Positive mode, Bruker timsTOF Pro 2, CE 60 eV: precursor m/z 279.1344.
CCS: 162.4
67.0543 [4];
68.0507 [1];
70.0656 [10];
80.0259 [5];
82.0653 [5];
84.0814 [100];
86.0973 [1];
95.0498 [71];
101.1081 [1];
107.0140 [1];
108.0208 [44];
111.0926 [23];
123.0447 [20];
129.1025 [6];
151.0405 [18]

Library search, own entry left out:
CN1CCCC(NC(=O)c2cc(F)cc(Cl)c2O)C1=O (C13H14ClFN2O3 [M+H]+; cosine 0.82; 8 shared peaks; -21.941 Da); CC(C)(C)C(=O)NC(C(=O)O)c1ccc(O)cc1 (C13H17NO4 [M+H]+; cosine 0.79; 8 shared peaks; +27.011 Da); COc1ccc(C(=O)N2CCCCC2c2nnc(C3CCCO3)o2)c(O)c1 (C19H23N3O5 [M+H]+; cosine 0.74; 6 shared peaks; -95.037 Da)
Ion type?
[M+H]+
Give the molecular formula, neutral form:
C14H18N2O4
MS2 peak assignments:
123.0447 C7H7O2+; 111.0926 C6H11N2+; 108.0208 C6H4O2+; 95.0498 C6H7O+; 84.0814 C5H10N+
Detected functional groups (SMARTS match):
amide; lactam; phenol; methoxy; benzene ring
Name:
2-hydroxy-5-methoxy-N-(1-methyl-2-oxopiperidin-3-yl)benzamide
2D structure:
COc1ccc(O)c(C(=O)NC2CCCN(C)C2=O)c1
